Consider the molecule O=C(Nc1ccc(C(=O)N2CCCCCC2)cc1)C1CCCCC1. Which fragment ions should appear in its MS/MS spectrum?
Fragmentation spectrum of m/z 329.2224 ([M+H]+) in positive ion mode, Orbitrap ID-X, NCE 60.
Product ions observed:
dominant (over 30%): [120.044 [C7H6NO+]]
intermediate (5 to 30%): [230.118 [C14H16NO2+]	83.085 [C6H11+]	55.054 [C4H7+]]
minor (up to 5%): [126.091 [C7H12NO+]	121.028	98.096 [C6H12N+]]
